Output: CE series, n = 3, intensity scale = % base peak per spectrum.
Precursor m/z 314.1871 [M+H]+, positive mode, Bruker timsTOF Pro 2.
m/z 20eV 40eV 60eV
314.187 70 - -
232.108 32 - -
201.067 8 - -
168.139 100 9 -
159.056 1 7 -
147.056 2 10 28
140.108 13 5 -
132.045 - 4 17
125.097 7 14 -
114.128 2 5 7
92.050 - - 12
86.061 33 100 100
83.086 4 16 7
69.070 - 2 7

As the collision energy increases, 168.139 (C10H18NO+) gives way to 86.061 (C4H8NO+) as the dominant ion.
FRAGMENTS	232.108 C12H14N3O2+, 168.139 C10H18NO+, 147.056 C8H7N2O+, 140.108 C8H14NO+, 125.097 C8H13O+, 92.050 C6H6N+, 86.061 C4H8NO+, 83.086 C6H11+
FORMULA	C18H23N3O2
NAME	N-methyl-N-[1-(1-methylcyclopropyl)ethyl]-3-(4-oxo-1,4-dihydrocinnolin-1-yl)propanamide
SMILES	CC(N(C)C(=O)CCn1ncc(=O)c2ccccc21)C1(C)CC1
